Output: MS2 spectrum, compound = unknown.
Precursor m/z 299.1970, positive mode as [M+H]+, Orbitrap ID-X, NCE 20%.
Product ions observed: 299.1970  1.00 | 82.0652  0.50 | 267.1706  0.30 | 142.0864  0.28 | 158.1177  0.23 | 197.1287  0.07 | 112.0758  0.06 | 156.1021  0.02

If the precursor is [M+H]+, then M = 299.1970 - 1.0073 = 298.1897 Da.
My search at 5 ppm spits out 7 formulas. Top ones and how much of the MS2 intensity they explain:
C8H26N8O2S -0.7 ppm, 16%
C15H26N2O4 +1.6 ppm, 100%
C13H28F2N2OS +2.3 ppm, 21%
C16H22N6 -2.9 ppm, 34%
m/z 267.1706 -> C14H23N2O3+ (from C15H26N2O4); no match within C16H22N6.
Preferred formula C15H26N2O4 -- +1.6 ppm, RDBE 4, strongest fragment support.
Assigned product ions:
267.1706 C14H23N2O3+, loss of methanol (CH4O)
197.1287 C10H17N2O2+, loss of C5H10O2
158.1177 C8H16NO2+, loss of C7H11NO2
142.0864 C7H12NO2+, loss of C8H15NO2
112.0758 C6H10NO+, loss of C9H17NO3
82.0652 C5H8N+, loss of C10H19NO4
Fragment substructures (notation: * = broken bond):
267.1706 *N1CCC(C(=O)N2CCOC(C3CCCO3)C2)CC1
158.1177 *N1CCOC(C2CCCO2)C1
142.0864 *C(=O)C1CCN(OC)CC1
112.0758 *C1CCN(OC)CC1
The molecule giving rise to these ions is C1COC(C2CCCO2)CN1C(=O)C1CCN(OC)CC1 (C15H26N2O4).
Spatial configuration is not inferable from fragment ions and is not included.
